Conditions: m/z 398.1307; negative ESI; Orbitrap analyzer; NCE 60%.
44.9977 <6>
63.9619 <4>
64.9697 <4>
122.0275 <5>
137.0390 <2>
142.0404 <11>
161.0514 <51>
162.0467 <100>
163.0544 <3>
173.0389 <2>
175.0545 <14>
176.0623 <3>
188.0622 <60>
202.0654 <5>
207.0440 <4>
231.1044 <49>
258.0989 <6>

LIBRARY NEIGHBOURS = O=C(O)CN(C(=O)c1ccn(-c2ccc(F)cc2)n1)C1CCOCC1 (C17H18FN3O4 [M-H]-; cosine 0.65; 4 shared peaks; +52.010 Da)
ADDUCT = [M+HCOO]-
FORMULA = C15H20FN5O2S
PRECURSOR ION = C16H21FN5O4S-
FRAGMENTS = 175.0545 C6H11N2O2S-; 122.0275 C3H8NO2S-; 64.9697 HO2S-; 63.9619 O2S-
GROUPS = sulfonamide; benzene ring; piperazine; pyrimidine; aryl fluoride
SMILES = CC(C)NS(=O)(=O)N1CCN(c2ncnc3c(F)cccc23)CC1
